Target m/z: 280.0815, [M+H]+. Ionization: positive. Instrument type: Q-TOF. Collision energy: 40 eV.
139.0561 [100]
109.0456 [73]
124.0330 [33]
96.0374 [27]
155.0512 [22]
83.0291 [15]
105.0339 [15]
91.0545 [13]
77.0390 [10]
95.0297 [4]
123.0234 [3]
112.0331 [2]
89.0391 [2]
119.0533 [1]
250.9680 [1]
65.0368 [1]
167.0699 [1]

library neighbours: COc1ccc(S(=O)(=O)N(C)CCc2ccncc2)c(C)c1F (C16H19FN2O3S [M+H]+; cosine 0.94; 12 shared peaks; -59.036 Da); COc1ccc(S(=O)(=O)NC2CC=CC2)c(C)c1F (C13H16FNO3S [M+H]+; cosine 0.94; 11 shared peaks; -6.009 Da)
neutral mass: 279.0741
candidate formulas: C9H9F4N5O (-0.4 ppm), C11H15F2NO3S (+0.5 ppm), C8H14ClF4N3O (-6.9 ppm), C9H15ClFN5S (+7.7 ppm), C9H9N7O4 (+9.4 ppm); 31 CHNOPSFCl formulas within 10 ppm
formula: C11H15F2NO3S
diagnostic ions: 77.0390 = phenyl
rdbe: 4
smiles: COc1ccc(S(=O)(=O)NCCCF)c(C)c1F
